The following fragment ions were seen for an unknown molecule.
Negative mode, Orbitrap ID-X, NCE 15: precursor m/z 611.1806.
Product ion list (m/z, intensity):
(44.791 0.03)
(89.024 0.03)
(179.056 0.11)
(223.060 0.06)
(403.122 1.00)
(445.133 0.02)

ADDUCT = [M+HCOO]-
FORMULA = C23H34O16
SMILES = CC=C1C(OC2OC(CO)C(O)C(O)C2O)OC=C(C(=O)OC)C1CC(=O)OC1OC(CO)C(O)C(O)C1O
NAME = Methyl glucooleoside
